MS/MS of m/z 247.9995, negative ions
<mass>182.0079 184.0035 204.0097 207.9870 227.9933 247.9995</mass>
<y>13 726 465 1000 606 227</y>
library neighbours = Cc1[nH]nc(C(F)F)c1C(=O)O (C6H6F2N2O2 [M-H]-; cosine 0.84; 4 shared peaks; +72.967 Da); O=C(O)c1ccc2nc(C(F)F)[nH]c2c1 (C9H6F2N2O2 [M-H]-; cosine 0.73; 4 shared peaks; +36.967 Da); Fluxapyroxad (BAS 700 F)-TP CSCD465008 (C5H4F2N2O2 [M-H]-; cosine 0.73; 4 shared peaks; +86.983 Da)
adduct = [M-H]-
neutral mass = 249.0071
formula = C9H6F3NO2S
rdbe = 6
groups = carboxylic acid, thiophene, trifluoromethyl
name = 4-(2,2,2-trifluoroethyl)-4H-thieno[3,2-b]pyrrole-5-carboxylic acid
smiles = O=C(O)c1cc2sccc2n1CC(F)(F)F
instrument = Orbitrap ID-X
collision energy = NCE 15
